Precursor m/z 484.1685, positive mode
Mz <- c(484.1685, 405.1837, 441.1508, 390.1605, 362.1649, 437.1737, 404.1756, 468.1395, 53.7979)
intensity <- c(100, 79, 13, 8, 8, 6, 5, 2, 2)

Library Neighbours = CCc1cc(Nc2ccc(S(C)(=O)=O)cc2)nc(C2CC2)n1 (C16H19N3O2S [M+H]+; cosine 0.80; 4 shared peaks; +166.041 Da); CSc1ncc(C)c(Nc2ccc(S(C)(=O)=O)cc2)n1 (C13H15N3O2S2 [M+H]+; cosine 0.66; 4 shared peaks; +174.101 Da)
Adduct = [M+H]+
Candidate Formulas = C28H25N3O3S (-0.9 ppm), C21H28ClFN5O3P (+2.1 ppm), C17H36ClFNO7PS (-2.2 ppm), C20H23F6N3O4 (+4.0 ppm), C18H32ClFN5O3PS (-4.9 ppm); 159 CHNOPSFCl formulas within 5 ppm
Formula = C28H25N3O3S
Precursor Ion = C28H26N3O3S+
Fragments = 405.1837 C27H23N3O+; 390.1605 C26H20N3O+; 362.1649 C25H20N3+
Smiles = COc1ccc2cc(-c3c(-c4ccncc4)nc(-c4ccc(S(C)(=O)=O)cc4C)n3C)ccc2c1
Instrument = Orbitrap ID-X
Collision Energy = stepped or merged NCE 20/60
